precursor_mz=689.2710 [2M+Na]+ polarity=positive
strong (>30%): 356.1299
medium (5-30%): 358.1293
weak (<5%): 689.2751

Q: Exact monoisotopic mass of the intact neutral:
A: 333.1399
Q: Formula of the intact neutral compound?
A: C18H23NO3S
Q: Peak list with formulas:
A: 356.1299 C18H23NNaO3S+
Q: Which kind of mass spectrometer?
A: Bruker timsTOF Pro 2
Q: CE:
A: stepped 20/40/60 eV
Q: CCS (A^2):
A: 258.1
